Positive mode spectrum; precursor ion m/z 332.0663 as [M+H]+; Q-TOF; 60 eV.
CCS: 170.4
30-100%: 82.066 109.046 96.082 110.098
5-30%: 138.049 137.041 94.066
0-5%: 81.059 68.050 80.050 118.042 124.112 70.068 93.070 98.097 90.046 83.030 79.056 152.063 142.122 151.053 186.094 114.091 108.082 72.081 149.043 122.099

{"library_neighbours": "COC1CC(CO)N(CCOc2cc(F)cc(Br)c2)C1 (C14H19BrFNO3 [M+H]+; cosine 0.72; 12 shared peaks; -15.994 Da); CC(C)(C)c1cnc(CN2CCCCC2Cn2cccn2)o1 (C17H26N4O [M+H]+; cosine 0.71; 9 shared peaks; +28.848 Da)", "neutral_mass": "331.0583", "formula": "C14H19BrFNO2", "precursor_ion": "C14H20BrFNO2+", "diagnostic_ions": "109.046 = fluorobenzyl", "smiles": "CC1CN(CCOc2cc(F)cc(Br)c2)CCC1O"}
